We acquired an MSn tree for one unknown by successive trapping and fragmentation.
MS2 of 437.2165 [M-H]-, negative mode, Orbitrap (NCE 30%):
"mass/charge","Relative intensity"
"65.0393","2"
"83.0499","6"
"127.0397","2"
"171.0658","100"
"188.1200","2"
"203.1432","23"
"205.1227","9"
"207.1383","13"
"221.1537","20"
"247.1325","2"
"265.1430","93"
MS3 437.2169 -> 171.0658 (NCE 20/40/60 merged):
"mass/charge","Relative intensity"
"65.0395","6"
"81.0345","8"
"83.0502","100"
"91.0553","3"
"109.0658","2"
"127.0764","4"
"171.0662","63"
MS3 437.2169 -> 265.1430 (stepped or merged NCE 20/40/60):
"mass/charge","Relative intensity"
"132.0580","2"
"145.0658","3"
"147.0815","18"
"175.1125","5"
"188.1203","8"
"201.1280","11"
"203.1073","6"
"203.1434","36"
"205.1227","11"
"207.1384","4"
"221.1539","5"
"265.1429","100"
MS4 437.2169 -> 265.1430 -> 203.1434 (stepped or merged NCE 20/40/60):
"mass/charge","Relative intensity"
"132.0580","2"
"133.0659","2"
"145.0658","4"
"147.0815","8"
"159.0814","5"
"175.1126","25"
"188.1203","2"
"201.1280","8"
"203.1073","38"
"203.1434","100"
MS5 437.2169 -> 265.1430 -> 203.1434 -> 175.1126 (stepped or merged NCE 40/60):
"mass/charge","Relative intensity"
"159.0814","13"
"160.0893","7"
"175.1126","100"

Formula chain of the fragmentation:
C23H33O8- -(C15H22O4)-> C8H11O4-
C23H33O8- -(C8H12O4)-> C15H21O4- -(CH2O3)-> C14H19O- -(C2H4)-> C12H15O-
1. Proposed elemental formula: C23H34O8
2. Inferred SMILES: CC(O)C(O)C=CC=CC(=O)OC1C=C(C(=O)O)C(O)(CO)C2(C)CCCC(C)(C)C12
